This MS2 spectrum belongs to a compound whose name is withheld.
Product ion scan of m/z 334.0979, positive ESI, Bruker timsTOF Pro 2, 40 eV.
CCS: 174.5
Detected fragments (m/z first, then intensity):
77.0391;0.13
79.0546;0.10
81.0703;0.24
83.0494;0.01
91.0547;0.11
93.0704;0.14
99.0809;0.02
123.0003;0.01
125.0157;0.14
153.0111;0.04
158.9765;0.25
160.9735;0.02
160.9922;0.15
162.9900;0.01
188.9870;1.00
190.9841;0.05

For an [M+H]+ ion, the uncharged species has mass 334.0979 - 1.0073 = 333.0906 Da.
How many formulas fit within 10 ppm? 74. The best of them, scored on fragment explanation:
C15H21Cl2NO3 +2.3 ppm, 96%
C14H21ClNO4P +2.9 ppm, 96%
C13H17ClFN3O4 +4.4 ppm, 96%
Tie-break: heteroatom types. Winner C15H21Cl2NO3 (+2.3 ppm, RDBE 5); runner-up C14H21ClNO4P needs more element kinds.
Assign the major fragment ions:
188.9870 C8H7Cl2O+, loss of C7H15NO2
160.9922 C7H7Cl2+, loss of C8H15NO3
158.9765 C7H5Cl2+, loss of C8H17NO3
93.0704 C7H9+, loss of C8H13Cl2NO3
81.0703 C6H9+, loss of C9H13Cl2NO3
Cleaved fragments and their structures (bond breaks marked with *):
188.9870 *Cc1cc(Cl)cc(Cl)c1OC
160.9922 *Cc1cc(Cl)cc(Cl)c1*
158.9765 *Cc1cc(Cl)cc(Cl)c1*
Correct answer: COc1c(Cl)cc(Cl)cc1CNC1(CCO)CCOCC1 with formula C15H21Cl2NO3
